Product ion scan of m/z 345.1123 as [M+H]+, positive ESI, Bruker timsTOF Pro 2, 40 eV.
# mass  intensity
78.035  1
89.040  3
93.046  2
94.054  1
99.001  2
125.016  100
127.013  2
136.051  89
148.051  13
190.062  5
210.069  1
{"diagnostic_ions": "125.016 = chlorobenzyl", "formula": "C17H17ClN4O2", "smiles": "c1(Cl)ccc(CN(C)C(=O)CCn2nc3ccccn3c2=O)cc1", "name": "N-[(4-chlorophenyl)methyl]-N-methyl-3-{3-oxo-2H,3H-[1,2,4]triazolo[4,3-a]pyridin-2-yl}propanamide"}
